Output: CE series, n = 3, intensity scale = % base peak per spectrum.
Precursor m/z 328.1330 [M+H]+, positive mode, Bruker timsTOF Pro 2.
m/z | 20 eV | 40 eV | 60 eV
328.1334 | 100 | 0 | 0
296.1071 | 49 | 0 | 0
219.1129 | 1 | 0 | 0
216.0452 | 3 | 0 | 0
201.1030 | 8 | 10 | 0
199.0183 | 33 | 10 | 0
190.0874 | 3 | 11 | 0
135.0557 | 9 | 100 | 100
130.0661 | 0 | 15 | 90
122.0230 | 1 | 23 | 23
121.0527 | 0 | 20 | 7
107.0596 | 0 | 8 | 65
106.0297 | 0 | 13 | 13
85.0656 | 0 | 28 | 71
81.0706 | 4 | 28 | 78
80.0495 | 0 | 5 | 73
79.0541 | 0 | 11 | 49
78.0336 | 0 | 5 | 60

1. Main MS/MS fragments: 296.1071 C13H18N3O3S+, 199.0183 C7H7N2O3S+, 190.0874 C11H12NO2+, 121.0527 C7H7NO+, 106.0297 C6H4NO+, 85.0656 C5H9O+, 81.0706 C6H9+, 80.0495 C5H6N+
2. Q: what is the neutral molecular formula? C14H21N3O4S
3. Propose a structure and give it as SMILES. CNS(=O)(=O)c1ccc(C(=O)NC(C)C(OC)C2CC2)cn1
